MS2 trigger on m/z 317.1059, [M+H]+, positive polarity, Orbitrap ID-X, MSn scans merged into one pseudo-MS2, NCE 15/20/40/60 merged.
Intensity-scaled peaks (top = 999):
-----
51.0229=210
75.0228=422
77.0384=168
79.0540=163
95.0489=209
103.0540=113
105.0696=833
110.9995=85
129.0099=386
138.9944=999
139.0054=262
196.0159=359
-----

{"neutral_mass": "316.0979", "candidate_formulas": "C9H19Cl2FN6O (+1.5 ppm), C17H17ClN2O2 (+2.4 ppm), C7H18ClFN8OS (-3.4 ppm), C7H15ClF2N8O2 (+3.7 ppm); 27 CHNOPSFCl formulas within 5 ppm", "formula": "C17H17ClN2O2", "diagnostic_ions": "77.0384 = phenyl", "smiles": "CC(NC(=O)CNC(=O)c1cccc(Cl)c1)c1ccccc1"}
